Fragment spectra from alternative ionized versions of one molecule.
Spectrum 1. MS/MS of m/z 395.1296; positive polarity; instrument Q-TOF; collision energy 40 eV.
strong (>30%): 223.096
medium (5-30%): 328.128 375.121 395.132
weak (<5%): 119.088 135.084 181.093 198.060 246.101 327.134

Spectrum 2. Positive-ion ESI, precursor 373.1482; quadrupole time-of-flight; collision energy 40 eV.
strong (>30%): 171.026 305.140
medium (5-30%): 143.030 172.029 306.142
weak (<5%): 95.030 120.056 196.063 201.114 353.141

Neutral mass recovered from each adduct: 372.1404 from 395.1296 as [M+Na]+, 372.1409 from 373.1482 as [M+H]+.
1. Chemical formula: C19H18F2N4O2
2. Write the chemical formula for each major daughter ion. from the [M+Na]+ precursor, 375.121 C19H17FN4NaO2+; 223.096 C11H12N4Na+
3. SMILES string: O=C(c1cccc(OC(F)F)c1)N1CCC(c2nnc3ccccn23)CC1
